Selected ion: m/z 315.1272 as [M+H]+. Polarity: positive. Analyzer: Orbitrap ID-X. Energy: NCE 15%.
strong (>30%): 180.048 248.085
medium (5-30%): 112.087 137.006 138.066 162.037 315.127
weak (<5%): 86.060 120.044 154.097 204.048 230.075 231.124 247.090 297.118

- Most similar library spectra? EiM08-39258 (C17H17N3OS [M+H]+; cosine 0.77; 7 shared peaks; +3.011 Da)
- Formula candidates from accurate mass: C16H18N4OS (-0.7 ppm), C10H17F3N4O4 (-0.8 ppm), C18H19ClN2O (+4.2 ppm); 22 CHNOPSFCl formulas within 5 ppm
- Neutral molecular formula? C16H18N4OS
- The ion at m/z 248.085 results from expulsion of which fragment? C4H5N
- Note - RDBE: 10
- Propose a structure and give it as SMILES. c1ccn(CCNC(=O)CC(c2ccsc2)n2cccc2)n1
